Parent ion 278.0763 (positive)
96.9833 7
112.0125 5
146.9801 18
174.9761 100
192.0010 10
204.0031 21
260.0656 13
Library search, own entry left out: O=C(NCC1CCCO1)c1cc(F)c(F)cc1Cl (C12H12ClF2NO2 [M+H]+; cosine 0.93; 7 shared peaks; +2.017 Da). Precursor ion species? [M+H]+. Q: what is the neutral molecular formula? C12H14ClF2NO2. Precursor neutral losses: H2O (water) to 260.0656. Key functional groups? amide; alcohol; benzene ring; aryl fluoride; aryl chloride. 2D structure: CCC(O)CCNC(=O)c1cc(F)c(Cl)cc1F. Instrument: Bruker timsTOF Pro 2. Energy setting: 20/40/60 eV combined. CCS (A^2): 157.2.
